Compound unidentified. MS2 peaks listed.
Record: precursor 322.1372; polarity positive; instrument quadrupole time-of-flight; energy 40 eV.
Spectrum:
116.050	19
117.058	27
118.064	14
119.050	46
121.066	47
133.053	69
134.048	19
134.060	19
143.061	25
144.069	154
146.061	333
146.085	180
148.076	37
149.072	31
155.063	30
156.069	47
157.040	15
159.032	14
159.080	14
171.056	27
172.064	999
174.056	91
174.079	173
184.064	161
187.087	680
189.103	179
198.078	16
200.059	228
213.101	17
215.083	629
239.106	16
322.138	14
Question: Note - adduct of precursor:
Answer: [M+H]+
Question: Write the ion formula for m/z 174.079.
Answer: C10H10N2O+
Question: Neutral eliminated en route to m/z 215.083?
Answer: C4H7F2N
Question: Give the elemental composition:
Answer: C16H17F2N3O2
Question: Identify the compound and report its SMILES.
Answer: COc1ccc(-n2nc(C(=O)NC3(C(F)F)CC3)cc2C)cc1
